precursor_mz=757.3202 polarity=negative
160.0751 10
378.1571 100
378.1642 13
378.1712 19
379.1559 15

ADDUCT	[2M-H]-
FORMULA	C20H21N5O3
FRAGMENTS	378.1571 C20H20N5O3-; 160.0751 C10H10NO-
RDBE	13
SMILES	C(=O)(CN(C)C(=O)c1ccc(Cn2cncn2)cc1)Nc1cccc(OC)c1
NAME	N-(3-methoxyphenyl)-2-(N-methyl-1-{4-[(1H-1,2,4-triazol-1-yl)methyl]phenyl}formamido)acetamide
INSTRUMENT	Bruker timsTOF Pro 2
COLLISION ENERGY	40 eV
CCS	265.3
